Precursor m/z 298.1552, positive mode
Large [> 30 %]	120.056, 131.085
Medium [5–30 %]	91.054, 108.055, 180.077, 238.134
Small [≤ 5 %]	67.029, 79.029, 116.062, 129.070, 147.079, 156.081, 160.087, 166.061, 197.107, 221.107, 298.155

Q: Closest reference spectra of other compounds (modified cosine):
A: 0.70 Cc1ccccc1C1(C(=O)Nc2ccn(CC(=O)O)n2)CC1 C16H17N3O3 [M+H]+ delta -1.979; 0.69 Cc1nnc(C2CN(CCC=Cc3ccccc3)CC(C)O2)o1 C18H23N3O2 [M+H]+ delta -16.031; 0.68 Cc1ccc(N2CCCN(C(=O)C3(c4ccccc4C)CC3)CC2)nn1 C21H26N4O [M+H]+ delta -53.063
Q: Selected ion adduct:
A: [M+H]+
Q: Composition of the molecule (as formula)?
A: C17H19N3O2
Q: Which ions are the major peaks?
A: 238.134 C15H16N3+, 180.077 C8H10N3O2+, 166.061 C7H8N3O2+, 131.085 C10H11+, 129.070 C10H9+, 120.056 C6H6N3+, 108.055 C5H6N3+, 91.054 C7H7+
Q: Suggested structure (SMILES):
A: COC(=O)c1cc(C)nc(N2CCC(c3ccccc3)C2)n1
Q: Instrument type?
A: Orbitrap ID-X
Q: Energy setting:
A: NCE 45
